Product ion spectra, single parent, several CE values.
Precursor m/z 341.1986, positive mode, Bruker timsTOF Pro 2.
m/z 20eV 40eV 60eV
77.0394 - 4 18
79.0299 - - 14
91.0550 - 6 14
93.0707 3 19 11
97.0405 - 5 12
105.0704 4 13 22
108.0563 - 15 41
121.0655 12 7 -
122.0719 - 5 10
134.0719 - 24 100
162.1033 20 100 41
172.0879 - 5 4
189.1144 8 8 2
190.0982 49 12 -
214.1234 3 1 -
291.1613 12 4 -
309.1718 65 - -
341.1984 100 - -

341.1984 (C19H25N4O2+) dominates at low energy and 134.0719 (C7H8N3+) at high energy.
1. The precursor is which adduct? [M+H]+
2. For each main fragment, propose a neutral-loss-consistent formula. 309.1718 C18H21N4O+, 291.1613 C18H19N4+, 190.0982 C10H12N3O+, 162.1033 C9H12N3+, 134.0719 C7H8N3+, 122.0719 C6H8N3+, 121.0655 C8H9O+, 108.0563 C5H6N3+
3. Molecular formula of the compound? C19H24N4O2
4. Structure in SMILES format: C1C(C(=O)NCc2ccccc2COC)CCCN1c1ncccn1
